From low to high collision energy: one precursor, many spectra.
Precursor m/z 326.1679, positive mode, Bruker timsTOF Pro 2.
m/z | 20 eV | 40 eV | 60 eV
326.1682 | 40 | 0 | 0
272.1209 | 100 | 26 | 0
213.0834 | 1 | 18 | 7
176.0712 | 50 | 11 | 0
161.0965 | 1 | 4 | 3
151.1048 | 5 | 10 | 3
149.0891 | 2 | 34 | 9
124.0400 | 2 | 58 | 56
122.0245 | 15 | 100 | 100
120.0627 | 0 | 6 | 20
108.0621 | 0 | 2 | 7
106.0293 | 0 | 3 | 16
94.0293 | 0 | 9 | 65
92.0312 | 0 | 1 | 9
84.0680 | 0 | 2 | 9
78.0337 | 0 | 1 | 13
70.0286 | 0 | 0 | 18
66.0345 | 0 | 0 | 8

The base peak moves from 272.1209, C12H16F2N3O2+, at the lowest energy to 122.0245, C6H4NO2+, at the highest.
adduct: [M+H]+
fragments: 272.1209 C12H16F2N3O2+, 176.0712 C10H10NO2+, 151.1048 C6H13F2N2+, 149.0891 C6H11F2N2+, 124.0400 C6H6NO2+, 122.0245 C6H4NO2+, 120.0627 C5H8F2N+, 94.0293 C5H4NO+
formula: C16H21F2N3O2
smiles: O=C(c1ccc(OCC2CC2)nc1)N1CCN(CC(F)F)CC1
